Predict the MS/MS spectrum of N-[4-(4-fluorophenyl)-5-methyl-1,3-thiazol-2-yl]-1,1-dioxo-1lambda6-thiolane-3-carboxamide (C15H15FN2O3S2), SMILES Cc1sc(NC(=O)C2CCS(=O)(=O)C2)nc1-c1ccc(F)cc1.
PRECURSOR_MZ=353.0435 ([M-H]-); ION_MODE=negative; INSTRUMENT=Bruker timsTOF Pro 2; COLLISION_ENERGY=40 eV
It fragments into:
Large [30-100%]: [123.0567	187.0188	207.0402 [C10H8FN2S-]	90.9858 [C2H3O2S-]	289.0832 [C15H14FN2OS-]	287.0674 [C15H12FN2OS-]	261.0513 [C13H10FN2OS-]	180.0291 [C9H7FNS-]]
